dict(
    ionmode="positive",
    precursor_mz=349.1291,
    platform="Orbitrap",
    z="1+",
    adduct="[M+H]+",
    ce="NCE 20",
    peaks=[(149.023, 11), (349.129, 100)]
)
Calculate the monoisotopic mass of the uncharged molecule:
348.1222
Possible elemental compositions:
C19H16N4O3 (-1.2 ppm), C11H18ClFN8O2 (-2.0 ppm), C13H21ClF4N2O2 (-2.7 ppm), C12H13FN10O2 (+3.2 ppm), C12H27ClFN2O2PS (+4.3 ppm); 46 CHNOPSFCl formulas within 5 ppm
Neutral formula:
C19H16N4O3
Assign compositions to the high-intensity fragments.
149.023 C8H5O3+
Compound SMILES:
O=C(c1ccc2c(c1)OCO2)N1CCn2c(nnc2-c2ccccc2)C1
